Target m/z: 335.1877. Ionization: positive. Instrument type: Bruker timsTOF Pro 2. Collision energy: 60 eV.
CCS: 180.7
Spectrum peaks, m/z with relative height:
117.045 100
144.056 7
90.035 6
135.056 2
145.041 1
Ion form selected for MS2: [M+H]+
Parent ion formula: C20H23N4O+
Fragment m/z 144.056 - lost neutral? C12H17NO
State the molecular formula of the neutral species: C20H22N4O
RDBE: 12
Groups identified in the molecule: amide; aniline nitrogen; benzene ring; pyridine; piperazine
Compound: 2-ethyl-4-phenyl-1-{1H-pyrrolo[2,3-b]pyridine-6-carbonyl}piperazine
Putative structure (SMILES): c1cc(C(=O)N2CCN(c3ccccc3)CC2CC)nc2[nH]ccc12
